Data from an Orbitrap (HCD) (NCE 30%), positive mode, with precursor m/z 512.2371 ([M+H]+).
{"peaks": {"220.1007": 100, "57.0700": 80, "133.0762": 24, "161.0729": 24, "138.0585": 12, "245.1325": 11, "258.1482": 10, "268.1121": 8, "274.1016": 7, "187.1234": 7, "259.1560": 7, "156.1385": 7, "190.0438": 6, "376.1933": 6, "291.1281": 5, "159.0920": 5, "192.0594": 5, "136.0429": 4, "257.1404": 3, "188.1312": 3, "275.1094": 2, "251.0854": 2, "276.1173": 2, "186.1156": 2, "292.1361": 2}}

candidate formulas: C19H40ClF2N3O6S (+0.7 ppm), C26H28F3N7O (-1.8 ppm), C23H37N5O4S2 (+2.2 ppm), C28H31F6NO (-2.3 ppm), C23H29F4N7O2 (-4.0 ppm); 129 CHNOPSFCl formulas within 5 ppm
formula: C23H37N5O4S2
diagnostic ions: 57.0700 = butyl cation
class: Benzenoids > Benzene and substituted derivatives
name: Litronesib
smiles: N1(C(=O)C(C)(C)C)N=C(NC(=O)C(C)(C)C)SC1(CNS(=O)(=O)CCNCC)c1ccccc1
